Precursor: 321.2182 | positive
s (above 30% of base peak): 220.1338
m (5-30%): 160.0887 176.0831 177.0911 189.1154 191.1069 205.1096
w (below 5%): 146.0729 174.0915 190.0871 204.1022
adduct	[M+H]+
candidate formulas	C11H28N8OS (+0.8 ppm), C16H33O4P (-2.3 ppm), C18H28N2O3 (+2.9 ppm), C16H30F2N2S (+3.6 ppm), C16H25FN6 (-4.8 ppm); 15 CHNOPSFCl formulas within 10 ppm
formula	C18H28N2O3
fragments	220.1338 C13H18NO2+; 191.1069 C12H15O2+; 177.0911 C11H13O2+
smiles	COc1cc2c(cc1OC)CCN(CCC(=O)NC(C)C)CC2
instrument	Bruker timsTOF Pro 2
collision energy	40 eV
ccs	184.0
